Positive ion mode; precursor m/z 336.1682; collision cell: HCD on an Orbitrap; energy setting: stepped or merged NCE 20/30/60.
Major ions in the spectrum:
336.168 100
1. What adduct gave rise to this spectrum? [M+Na]+
2. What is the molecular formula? C18H23N3O2
3. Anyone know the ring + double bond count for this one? 9
